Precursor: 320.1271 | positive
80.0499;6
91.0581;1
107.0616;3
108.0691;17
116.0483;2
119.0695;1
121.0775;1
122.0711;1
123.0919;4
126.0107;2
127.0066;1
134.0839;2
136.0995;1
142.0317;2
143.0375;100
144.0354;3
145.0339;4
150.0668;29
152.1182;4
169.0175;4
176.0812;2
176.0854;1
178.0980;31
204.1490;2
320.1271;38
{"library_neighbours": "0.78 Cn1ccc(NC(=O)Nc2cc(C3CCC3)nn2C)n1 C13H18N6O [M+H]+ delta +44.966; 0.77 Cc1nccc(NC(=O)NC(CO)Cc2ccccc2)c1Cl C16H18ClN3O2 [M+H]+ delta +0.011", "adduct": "[M+H]+", "neutral_mass": "319.1200", "formula": "C15H18ClN5O", "rdbe": "9", "smiles": "CCNc1cc(CNC(=O)Nc2ccnc(C)c2Cl)ccn1", "instrument": "Bruker timsTOF Pro 2", "collision_energy": "stepped 20/40/60 eV", "ccs": "185.0"}
